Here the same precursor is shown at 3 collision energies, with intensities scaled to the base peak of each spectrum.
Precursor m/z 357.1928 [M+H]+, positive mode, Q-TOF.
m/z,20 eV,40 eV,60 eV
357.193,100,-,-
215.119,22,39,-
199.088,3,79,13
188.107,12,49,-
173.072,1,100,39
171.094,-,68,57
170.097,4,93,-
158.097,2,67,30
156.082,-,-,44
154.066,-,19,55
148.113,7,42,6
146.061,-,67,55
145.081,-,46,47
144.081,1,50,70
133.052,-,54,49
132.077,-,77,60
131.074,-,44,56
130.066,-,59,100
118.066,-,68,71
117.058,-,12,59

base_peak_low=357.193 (C19H25N4O3+); base_peak_high=130.066 (C9H8N+)
fragments: 158.097 C11H12N+, 156.082 C11H10N+, 154.066 C11H8N+, 148.113 C10H14N+, 144.081 C10H10N+, 133.052 C6H5N4+, 131.074 C9H9N+, 130.066 C9H8N+
formula: C19H24N4O3
smiles: CCOC1COCC1n1cc(C(=O)N2c3ccccc3CC2(C)C)nn1
